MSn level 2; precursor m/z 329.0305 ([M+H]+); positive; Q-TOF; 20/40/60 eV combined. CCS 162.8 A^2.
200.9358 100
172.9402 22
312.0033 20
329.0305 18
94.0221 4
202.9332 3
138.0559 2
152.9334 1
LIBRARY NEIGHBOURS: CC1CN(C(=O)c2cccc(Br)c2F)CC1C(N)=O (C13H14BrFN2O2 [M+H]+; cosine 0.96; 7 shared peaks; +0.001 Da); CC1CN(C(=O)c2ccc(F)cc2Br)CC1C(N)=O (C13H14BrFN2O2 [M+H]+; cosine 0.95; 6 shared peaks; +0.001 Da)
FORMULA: C13H14BrFN2O2
PRECURSOR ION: C13H15BrFN2O2+
GROUPS: amide; benzene ring; pyrrolidine; aryl fluoride; aryl bromide
SMILES: C1C(C)C(C(N)=O)CN1C(=O)c1ccc(Br)cc1F
